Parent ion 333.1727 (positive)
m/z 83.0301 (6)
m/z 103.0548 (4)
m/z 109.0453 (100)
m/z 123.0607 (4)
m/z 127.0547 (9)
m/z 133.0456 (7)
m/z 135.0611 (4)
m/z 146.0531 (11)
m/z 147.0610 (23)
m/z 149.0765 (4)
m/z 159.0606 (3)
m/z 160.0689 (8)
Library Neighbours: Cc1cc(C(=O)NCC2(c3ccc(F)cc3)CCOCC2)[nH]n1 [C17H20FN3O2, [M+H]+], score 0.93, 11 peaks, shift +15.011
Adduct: [M+H]+
Neutral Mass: 332.1649
Candidate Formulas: C8H23F2N8O2P (+1.4 ppm), C17H21FN4O2 (+1.7 ppm), C15H26FN2O3P (-3.3 ppm), C9H25FN6O4S (+3.7 ppm), C16H25FO6 (+5.7 ppm); 42 CHNOPSFCl formulas within 10 ppm
Formula: C17H21FN4O2
Fragments: 160.0689 C11H9F+, 147.0610 C10H8F+, 146.0531 C10H7F+, 127.0547 C10H7+, 109.0453 C7H6F+
Smiles: O=C(CCn1cncn1)N1CCC(CO)(Cc2ccc(F)cc2)C1
Instrument: Bruker timsTOF Pro 2
Collision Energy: 60 eV
Ccs: 171.9
